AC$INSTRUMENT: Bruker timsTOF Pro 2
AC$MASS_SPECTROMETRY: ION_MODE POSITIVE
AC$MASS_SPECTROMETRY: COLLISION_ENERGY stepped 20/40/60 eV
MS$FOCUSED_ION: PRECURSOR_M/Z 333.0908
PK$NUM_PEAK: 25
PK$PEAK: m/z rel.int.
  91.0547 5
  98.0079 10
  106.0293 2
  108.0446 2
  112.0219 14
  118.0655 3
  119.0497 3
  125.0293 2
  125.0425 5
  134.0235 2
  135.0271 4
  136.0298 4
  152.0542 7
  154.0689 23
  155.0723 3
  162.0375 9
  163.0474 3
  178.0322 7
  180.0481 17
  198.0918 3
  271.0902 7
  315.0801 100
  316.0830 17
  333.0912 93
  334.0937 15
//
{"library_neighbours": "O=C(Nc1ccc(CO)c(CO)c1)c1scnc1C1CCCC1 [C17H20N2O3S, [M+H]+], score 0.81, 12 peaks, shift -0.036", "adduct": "[M+H]+", "candidate_formulas": "C16H16N2O4S (+1.3 ppm), C11H19F3N2O2S2 (-1.4 ppm), C15H21ClO4S (-4.2 ppm), C15H19F2O2PS (+7.2 ppm), C9H16F3N4O4P (-7.8 ppm); 86 CHNOPSFCl formulas within 10 ppm", "formula": "C16H16N2O4S", "smiles": "O=C(O)c1cc(NC(=O)c2scnc2C2CCCC2)ccc1O"}
